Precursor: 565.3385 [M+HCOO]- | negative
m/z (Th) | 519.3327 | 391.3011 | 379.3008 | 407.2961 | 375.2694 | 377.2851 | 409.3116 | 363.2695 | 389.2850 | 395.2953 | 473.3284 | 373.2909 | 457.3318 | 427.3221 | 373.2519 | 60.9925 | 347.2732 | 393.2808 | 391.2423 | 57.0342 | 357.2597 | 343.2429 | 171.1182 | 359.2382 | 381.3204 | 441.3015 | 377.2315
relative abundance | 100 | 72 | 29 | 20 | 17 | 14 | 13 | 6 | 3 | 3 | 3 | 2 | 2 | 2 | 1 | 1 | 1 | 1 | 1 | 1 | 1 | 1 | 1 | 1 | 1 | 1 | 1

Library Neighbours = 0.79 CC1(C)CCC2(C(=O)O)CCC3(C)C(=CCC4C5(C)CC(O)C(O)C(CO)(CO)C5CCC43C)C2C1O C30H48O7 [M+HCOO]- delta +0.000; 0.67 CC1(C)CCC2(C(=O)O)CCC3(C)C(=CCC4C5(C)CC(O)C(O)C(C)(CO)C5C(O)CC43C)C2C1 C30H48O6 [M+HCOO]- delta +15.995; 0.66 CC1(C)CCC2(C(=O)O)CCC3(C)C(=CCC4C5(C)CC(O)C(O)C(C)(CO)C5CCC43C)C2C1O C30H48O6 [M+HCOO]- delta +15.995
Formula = C30H48O7
Precursor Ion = C31H49O9-
Class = Lipids and lipid-like molecules / Prenol lipids
Groups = carboxylic acid; alcohol
Smiles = CC1(C)CCC2(C(=O)O)C(O)CC3(C)C(=CCC4C5(C)CC(O)C(O)C(CO)(CO)C5CCC43C)C2C1
Name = Platicodigenin
Instrument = Orbitrap ID-X
Collision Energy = merged NCE 15/20/60
